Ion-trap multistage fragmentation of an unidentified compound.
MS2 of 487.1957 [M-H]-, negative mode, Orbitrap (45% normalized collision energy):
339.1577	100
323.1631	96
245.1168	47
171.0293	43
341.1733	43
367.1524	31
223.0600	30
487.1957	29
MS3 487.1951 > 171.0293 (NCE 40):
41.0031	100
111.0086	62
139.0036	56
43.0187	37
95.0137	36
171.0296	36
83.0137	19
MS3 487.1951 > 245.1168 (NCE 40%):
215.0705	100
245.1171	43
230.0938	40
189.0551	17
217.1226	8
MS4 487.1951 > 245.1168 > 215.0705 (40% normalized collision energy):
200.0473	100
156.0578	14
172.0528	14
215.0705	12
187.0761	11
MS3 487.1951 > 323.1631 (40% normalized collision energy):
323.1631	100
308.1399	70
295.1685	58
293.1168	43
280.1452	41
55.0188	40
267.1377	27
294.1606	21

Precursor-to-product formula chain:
C26H31O9- -(C19H24O4)-> C7H7O5-
C26H31O9- -(C11H14O6)-> C15H17O3- -(C2H6)-> C13H11O3-
C26H31O9- -(C5H8O6)-> C21H23O3-
formula: C26H32O9
class: Steroids and steroid derivatives / Steroid lactones
smiles: C=C1CC2C3(C)C(=C(O)C(=O)C2(C)C2(C(=O)OC)C(=O)C(C)OC(=O)C12C)C(C)(C)C(=O)CC3O
